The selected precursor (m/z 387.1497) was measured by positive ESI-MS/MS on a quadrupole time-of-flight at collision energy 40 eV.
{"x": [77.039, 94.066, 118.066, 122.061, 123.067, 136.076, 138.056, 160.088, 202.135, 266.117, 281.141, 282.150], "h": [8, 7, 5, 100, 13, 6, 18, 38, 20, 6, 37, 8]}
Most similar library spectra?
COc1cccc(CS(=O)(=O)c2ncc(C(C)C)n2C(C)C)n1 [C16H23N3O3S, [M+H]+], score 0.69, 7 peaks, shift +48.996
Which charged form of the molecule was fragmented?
[M+H]+
Molecular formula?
C19H22N4O3S
Which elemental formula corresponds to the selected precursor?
C19H23N4O3S+
Elucidated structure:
CCCn1c(-c2cccc(C)c2)nnc1S(=O)(=O)Cc1cccc(OC)n1
